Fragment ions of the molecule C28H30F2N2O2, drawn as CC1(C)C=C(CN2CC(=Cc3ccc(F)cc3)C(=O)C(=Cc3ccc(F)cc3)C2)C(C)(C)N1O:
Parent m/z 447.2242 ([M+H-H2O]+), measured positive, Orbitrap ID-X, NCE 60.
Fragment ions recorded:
Mass       norm. int. Annotation
56.0129    5          C2H2NO+
67.0539    2          C5H7+
91.0539    4          C7H7+
96.0806    6          C6H10N+
105.0697   10         C8H9+
107.0853   5          C8H11+
109.0446   8          C7H6F+
109.1010   5          C8H13+
122.0962   4          C8H12N+
123.1041   18         C8H13N+
133.0448   11         C9H6F+
135.0603   14         C9H8F+
136.0556   5
136.1120   36         C9H14N+
138.1276   100        C9H16N+
145.0648   2          C10H9O+
147.0604   21         C10H8F+
161.0398   23         C10H6FO+
190.0667   4          C11H9FNO+
205.0777   4
